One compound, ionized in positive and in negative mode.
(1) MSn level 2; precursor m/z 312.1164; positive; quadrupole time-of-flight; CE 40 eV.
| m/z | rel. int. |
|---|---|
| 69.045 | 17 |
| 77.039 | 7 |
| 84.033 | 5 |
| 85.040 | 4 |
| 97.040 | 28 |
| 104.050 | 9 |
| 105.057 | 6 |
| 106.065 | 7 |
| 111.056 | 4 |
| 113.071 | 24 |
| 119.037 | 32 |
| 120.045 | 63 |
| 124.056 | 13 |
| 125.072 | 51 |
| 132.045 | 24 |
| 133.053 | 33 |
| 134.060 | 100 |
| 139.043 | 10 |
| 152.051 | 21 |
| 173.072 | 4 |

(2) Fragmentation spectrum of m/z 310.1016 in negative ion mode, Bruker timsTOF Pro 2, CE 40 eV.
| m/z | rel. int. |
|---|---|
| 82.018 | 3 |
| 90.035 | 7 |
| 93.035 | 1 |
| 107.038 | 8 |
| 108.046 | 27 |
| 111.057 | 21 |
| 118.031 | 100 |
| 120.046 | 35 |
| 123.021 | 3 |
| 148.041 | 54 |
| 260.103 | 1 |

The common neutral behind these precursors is 311.1091 from 312.1164 as [M+H]+; 311.1089 from 310.1016 as [M-H]-.
Q: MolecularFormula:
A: C14H15F2N3O3
Q: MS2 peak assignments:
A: from the [M+H]+ precursor, 134.060 C8H8NO+; 133.053 C8H7NO+; 120.045 C7H6NO+; 119.037 C7H5NO+; 113.071 C5H9N2O+
Q: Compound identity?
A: N-[2-(difluoromethoxy)phenyl]-2-[(1-ethyl-1H-pyrazol-4-yl)oxy]acetamide
Q: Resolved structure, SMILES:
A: CCn1cc(OCC(=O)Nc2ccccc2OC(F)F)cn1
